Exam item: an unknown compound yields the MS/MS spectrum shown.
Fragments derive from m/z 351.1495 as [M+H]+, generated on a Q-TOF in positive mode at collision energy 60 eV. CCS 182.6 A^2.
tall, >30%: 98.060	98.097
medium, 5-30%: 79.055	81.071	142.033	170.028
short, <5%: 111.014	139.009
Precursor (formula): C16H23N4O3S+. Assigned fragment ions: 142.033 C6H8NOS+, 111.014 C5H5NS+, 98.097 C6H12N+, 98.060 C5H8NO+, 81.071 C6H9+, 79.055 C6H7+. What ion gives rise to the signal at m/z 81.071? C6H9+. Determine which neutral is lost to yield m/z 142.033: C10H15N3O2. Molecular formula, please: C16H22N4O3S. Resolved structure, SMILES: COCc1nc(C)c(-c2nc(C3(NC(C)=O)CCCCC3)no2)s1.
